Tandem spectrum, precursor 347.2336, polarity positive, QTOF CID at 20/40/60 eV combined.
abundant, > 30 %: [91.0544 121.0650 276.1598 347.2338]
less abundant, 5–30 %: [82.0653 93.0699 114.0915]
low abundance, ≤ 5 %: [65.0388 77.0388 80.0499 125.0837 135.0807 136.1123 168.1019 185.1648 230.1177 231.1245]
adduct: [M+H]+
precursor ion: C20H31N2O3+
fragments: 276.1598 C16H22NO3+, 121.0650 C8H9O+, 114.0915 C6H12NO+, 91.0544 C7H7+, 82.0653 C5H8N+
diagnostic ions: 91.0544 = benzyl/tropylium
formula: C20H30N2O3
groups: amide, methoxy, tertiary amine, benzene ring, pyrrolidine
smiles: C(C1CC(OC)CN1C(=O)CCc1ccccc1OC)N1CCCC1
name: 1-[(2S,4S)-4-methoxy-2-[(pyrrolidin-1-yl)methyl]pyrrolidin-1-yl]-3-(2-methoxyphenyl)propan-1-one
